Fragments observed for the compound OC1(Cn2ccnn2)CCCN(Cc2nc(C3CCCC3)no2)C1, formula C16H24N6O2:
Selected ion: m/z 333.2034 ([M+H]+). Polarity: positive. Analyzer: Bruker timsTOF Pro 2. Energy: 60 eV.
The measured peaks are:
    126.092;300 = C7H12NO+
    112.076;410 = C6H10NO+
    110.097;683 = C7H12N+
    109.088;195 = C7H11N+
    108.082;131 = C7H10N+
    99.068;274
    98.097;92 = C6H12N+
    98.061;999 = C5H8NO+
    96.082;863 = C6H10N+
    94.065;180 = C6H8N+
    84.081;352 = C5H10N+
    82.066;149 = C5H8N+
    81.071;98 = C6H9+
    81.058;109 = C5H7N+
    80.051;163 = C5H6N+
    79.055;91 = C6H7+
    77.039;90
    70.066;155 = C4H8N+
    69.035;71 = C4H5O+
    68.050;82 = C4H6N+
Collision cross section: 178.0
